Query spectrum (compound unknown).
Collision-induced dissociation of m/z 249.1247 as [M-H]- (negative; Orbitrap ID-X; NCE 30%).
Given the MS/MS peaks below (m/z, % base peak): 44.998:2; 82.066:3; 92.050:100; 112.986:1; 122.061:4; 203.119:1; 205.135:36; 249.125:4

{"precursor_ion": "C13H17N2O3-", "fragments": "205.135 C12H17N2O-; 122.061 C7H8NO-; 92.050 C6H6N-", "formula": "C13H18N2O3", "rdbe": "6", "smiles": "C(=O)(NC(CC(C)C)C(=O)O)c1cncc(C)c1"}
